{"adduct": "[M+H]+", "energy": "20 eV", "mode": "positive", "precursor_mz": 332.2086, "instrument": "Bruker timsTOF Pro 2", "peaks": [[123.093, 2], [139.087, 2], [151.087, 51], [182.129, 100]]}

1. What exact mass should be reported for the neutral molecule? 331.2008
2. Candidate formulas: C9H27ClFN9O (+0.6 ppm), C17H25N5O2 (+1.5 ppm), C17H33NOS2 (+2.9 ppm), C15H30N3O3P (-3.5 ppm); 16 CHNOPSFCl formulas within 10 ppm
3. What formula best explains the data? C17H25N5O2
4. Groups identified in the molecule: amide; tertiary amine; morpholine; pyrazole
5. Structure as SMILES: Cc1n[nH]c(C)c1C1COCCN1Cc1ccc(C(=O)N(C)C)[nH]1
